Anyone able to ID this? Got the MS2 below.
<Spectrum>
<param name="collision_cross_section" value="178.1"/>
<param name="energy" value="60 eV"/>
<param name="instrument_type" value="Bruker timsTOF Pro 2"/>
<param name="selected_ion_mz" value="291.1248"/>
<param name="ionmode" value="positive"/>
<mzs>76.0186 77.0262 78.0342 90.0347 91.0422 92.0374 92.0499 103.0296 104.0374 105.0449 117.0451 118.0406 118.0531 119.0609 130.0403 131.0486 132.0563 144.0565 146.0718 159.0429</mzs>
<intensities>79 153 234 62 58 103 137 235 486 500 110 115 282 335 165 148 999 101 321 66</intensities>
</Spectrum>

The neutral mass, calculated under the [M+H]+ assumption, is 291.1248 - 1.0073 = 290.1175 Da.
Accurate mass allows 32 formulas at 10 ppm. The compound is C17H14N4O (+2.6 ppm, 13 rings plus double bonds).
Interpretation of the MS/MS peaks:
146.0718 C8H8N3+, loss of C9H7NO
132.0563 C7H6N3+, loss of C10H9NO
130.0403 C7H4N3+, loss of C10H11NO
119.0609 C7H7N2+, loss of C10H8N2O
118.0531 C7H6N2+, loss of C10H9N2O
105.0449 C6H5N2+, loss of C11H10N2O
104.0374 C6H4N2+, loss of C11H11N2O
103.0296 C6H3N2+, loss of C11H12N2O
78.0342 C5H4N+, loss of C12H11N3O
Assign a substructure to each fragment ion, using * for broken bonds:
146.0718 *CN(C)c1ccc(C#N)nc1
132.0563 *N(C)c1ccc(C#N)nc1
130.0403 *N(C)c1ccc(C#N)nc1
119.0609 *CN(C)c1ccc(*)nc1
Structure: C#Cc1cccc(NC(=O)CN(C)c2ccc(C#N)nc2)c1 (C17H14N4O).
